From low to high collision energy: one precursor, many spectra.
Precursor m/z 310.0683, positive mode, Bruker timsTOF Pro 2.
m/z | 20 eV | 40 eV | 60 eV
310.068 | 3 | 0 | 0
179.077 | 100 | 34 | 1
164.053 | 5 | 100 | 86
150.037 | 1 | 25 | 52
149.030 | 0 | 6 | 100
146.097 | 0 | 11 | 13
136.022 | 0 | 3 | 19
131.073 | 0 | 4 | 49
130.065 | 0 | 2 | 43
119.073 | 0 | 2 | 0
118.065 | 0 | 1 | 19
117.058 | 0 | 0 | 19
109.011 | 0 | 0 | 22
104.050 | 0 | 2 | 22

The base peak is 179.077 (C10H13NS+) when the collision energy is low and 149.030 (C8H7NS+) when it is high.
Q: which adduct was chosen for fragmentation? [M+H]+
MS2 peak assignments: 179.077 C10H13NS+, 164.053 C9H10NS+, 150.037 C8H8NS+, 149.030 C8H7NS+, 146.097 C10H12N+, 136.022 C7H6NS+, 118.065 C8H8N+, 117.058 C8H7N+
Elemental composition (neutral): C13H15N3O2S2
Canonical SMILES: CC1Sc2ccccc2N(S(=O)(=O)c2c[nH]cn2)C1C
